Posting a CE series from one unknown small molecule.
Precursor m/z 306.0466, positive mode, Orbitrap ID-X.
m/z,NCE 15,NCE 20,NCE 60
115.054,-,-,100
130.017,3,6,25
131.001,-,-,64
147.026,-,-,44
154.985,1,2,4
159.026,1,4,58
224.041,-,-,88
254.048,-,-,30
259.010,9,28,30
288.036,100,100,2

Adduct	[M+H]+
Fragments	288.036 C14H11ClN3S+, 159.026 C10H7S+, 147.026 C9H7S+, 130.017 C4H5ClN3+
Formula	C14H12ClN3OS
Smiles	OC(CNc1ncc(Cl)cn1)c1csc2ccccc12
